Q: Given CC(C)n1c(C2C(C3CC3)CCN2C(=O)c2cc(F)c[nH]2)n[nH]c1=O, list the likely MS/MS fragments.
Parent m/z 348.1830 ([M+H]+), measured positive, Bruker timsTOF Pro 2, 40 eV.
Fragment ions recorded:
ABUNDANT, above 30% of base peak: [110.0968 [C7H12N+]]
LESS ABUNDANT, 5-30%: [86.0352 [C2H4N3O+] 166.0981 178.0978 [C9H12N3O+] 195.1243 [C9H15N4O+]]
LOW ABUNDANCE, below 5%: [81.0704 [C6H9+] 93.0704 [C7H9+] 112.0198 [C5H3FNO+]]
Collision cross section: 180.8
